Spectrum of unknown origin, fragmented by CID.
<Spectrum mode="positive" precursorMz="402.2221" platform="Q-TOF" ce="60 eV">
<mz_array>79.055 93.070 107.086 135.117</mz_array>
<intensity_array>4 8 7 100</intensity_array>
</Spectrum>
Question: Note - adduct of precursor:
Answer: [M+H]+
Question: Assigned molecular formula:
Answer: C22H31N3O2S
Question: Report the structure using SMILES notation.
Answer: O=C(NCCc1cccs1)N1CCN(C(=O)C23CC4CC(CC(C4)C2)C3)CC1
Question: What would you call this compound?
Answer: 4-(adamantane-1-carbonyl)-N-[2-(thiophen-2-yl)ethyl]piperazine-1-carboxamide
